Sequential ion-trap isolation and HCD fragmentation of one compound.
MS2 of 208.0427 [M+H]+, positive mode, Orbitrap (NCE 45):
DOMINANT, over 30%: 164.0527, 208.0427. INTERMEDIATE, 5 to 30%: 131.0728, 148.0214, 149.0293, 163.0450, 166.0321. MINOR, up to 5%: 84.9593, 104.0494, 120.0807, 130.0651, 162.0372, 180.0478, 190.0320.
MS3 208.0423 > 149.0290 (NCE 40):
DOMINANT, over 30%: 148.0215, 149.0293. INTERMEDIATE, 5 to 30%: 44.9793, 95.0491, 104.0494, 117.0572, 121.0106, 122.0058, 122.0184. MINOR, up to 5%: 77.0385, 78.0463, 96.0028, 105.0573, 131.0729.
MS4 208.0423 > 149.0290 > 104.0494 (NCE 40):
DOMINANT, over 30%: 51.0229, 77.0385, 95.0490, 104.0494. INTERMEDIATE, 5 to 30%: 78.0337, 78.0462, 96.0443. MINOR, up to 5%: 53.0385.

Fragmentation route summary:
C10H10NO2S+ -(C2H3O2)-> C8H7NS+ -(CHS)-> C7H6N+
Question: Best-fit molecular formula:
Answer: C10H9NO2S
Question: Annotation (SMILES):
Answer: Cc1cc(C)c2cc(C(=O)O)sc2n1
